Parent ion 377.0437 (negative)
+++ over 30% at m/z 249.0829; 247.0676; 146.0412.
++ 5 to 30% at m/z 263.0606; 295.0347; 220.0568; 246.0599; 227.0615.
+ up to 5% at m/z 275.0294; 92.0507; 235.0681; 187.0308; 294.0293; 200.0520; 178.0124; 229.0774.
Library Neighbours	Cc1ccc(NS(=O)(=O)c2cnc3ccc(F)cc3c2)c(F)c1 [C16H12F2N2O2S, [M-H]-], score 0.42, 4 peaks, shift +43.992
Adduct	[M-H]-
Formula	C17H15FN2O3S2
Precursor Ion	C17H14FN2O3S2-
Fragments	295.0347 C16H8FN2OS-, 146.0412 C9H5FN-, 92.0507 C6H6N-
Smiles	CS(=O)Cc1ccccc1NS(=O)(=O)c1ccc(F)c2ncccc12
Name	8-fluoro-N-[2-(methanesulfinylmethyl)phenyl]quinoline-5-sulfonamide
Instrument	Bruker timsTOF Pro 2
Collision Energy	60 eV
Ccs	180.1
